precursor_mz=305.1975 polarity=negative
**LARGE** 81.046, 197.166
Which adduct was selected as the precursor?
[M-H]-
Formula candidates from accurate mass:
C9H23FN10O (+2.4 ppm), C16H26N4O2 (-2.6 ppm), C16H31FO2S (+6.2 ppm), C13H27FN4O3 (-6.3 ppm); 13 CHNOPSFCl formulas within 10 ppm
Formula:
C16H26N4O2
Precursor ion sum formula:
C16H25N4O2-
Any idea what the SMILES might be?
Cc1[nH]ncc1C(=O)NC(C)(C)C(=O)NCC1CCCCC1
Assigned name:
N-(cyclohexylmethyl)-2-methyl-2-[(5-methyl-1H-pyrazol-4-yl)formamido]propanamide
Instrument:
Bruker timsTOF Pro 2
Which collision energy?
40 eV
CCS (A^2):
197.7
